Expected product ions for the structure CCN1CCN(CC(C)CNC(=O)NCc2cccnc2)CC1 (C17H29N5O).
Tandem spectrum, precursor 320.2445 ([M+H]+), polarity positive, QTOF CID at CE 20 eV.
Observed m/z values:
320.245 82 C17H30N5O+
212.176 100 C11H22N3O+
206.130 11 C11H16N3O+
186.197 14 C10H24N3+
